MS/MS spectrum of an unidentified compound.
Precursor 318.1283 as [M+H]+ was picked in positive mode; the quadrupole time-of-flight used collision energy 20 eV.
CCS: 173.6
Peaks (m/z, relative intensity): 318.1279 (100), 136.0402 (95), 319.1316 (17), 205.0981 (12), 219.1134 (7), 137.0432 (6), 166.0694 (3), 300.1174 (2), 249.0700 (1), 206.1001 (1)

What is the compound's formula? C16H19N3O2S. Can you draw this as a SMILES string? COc1ccc(C(=O)N2CCCCC2c2nc(C)cs2)cn1.
